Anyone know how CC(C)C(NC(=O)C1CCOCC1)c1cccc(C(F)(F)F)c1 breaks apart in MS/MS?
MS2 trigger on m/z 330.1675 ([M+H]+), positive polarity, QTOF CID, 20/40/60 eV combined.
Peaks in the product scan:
85.065:9[C5H9O+] 109.045:12[C7H6F+] 113.060:10[C6H9O2+] 130.086:17[C6H12NO2+] 133.045:3 139.036:2[C8H5F2+] 153.052:3 159.042:100[C8H6F3+] 173.058:5 201.089:25[C11H12F3+] 330.168:12[C17H23F3NO2+]
CCS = 175.8
